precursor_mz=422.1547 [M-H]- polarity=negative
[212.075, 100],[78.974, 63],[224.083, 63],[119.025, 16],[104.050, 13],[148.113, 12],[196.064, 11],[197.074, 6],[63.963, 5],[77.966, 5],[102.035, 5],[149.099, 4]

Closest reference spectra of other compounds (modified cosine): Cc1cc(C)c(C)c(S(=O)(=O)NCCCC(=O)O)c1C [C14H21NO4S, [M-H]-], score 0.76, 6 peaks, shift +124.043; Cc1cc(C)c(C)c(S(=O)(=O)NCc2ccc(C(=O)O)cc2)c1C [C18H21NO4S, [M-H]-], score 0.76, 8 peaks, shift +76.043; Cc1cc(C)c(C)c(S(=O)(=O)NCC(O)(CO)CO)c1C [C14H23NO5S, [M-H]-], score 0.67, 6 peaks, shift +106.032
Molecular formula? C23H25N3O3S
Enter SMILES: N(C(=O)c1ccc(CNS(=O)(=O)c2c(C)c(C)cc(C)c2C)cc1)c1cccnc1
Instrument: Bruker timsTOF Pro 2
Energy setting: 60 eV
CCS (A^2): 195.9
